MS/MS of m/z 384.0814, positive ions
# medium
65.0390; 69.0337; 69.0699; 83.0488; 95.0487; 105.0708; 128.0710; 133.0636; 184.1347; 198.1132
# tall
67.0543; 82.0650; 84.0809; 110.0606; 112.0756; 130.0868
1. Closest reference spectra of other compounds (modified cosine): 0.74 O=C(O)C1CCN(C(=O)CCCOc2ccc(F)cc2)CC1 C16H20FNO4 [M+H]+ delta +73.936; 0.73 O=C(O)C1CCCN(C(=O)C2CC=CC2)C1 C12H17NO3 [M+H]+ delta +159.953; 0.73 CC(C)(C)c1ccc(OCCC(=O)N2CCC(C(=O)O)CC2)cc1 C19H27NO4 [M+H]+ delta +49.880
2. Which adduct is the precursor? [M+H]+
3. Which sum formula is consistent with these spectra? C17H22BrNO4
4. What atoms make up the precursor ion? C17H23BrNO4+
5. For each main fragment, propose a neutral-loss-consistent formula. 130.0868 C6H12NO2+; 128.0710 C6H10NO2+; 112.0756 C6H10NO+; 110.0606 C6H8NO+; 84.0809 C5H10N+; 82.0650 C5H8N+; 67.0543 C5H7+; 65.0390 C5H5+
6. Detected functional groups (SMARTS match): carboxylic acid; amide; benzene ring; piperidine; aryl bromide
7. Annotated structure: C(Oc1ccccc1Br)(C(=O)N1CCC(C(=O)O)CC1)C(C)C
8. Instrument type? Bruker timsTOF Pro 2
9. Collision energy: 60 eV
10. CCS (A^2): 177.8
